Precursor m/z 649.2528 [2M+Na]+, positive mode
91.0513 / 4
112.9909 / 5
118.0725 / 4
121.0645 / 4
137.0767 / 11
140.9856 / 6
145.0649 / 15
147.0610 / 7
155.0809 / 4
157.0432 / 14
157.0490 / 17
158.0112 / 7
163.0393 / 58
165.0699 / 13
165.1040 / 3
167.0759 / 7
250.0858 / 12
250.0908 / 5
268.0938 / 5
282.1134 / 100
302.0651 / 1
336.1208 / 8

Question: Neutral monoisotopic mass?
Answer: 313.1314
Question: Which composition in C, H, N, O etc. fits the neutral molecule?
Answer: C18H19NO4
Question: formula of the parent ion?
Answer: C36H38N2NaO8+
Question: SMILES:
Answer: COC(=O)c1cccc(C(=O)Nc2cccc(C(C)OC)c2)c1
Question: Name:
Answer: methyl 3-{[3-(1-methoxyethyl)phenyl]carbamoyl}benzoate
Question: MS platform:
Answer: Bruker timsTOF Pro 2
Question: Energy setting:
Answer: 60 eV
Question: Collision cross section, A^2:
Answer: 237.5
